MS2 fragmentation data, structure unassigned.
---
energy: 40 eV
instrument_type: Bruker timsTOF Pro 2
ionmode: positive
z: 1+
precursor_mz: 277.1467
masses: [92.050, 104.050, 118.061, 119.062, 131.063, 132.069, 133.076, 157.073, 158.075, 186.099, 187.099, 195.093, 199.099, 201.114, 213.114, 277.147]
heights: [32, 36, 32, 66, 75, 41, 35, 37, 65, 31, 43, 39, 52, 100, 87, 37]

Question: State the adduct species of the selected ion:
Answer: [M+H]+
Question: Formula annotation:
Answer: C14H17FN4O
Question: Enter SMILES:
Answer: Cc1cnn(-c2cccc(N3CCOC(CF)C3)n2)c1
